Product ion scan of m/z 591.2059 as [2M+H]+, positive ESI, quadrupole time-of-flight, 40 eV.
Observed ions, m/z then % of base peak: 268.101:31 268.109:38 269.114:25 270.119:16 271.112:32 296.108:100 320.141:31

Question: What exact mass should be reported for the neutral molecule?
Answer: 295.0991
Question: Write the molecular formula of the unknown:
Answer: C13H17N3O3S
Question: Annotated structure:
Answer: c1(N2CCN(C3CC3)C(=O)C2)ccc(S(C)(=O)=O)cn1
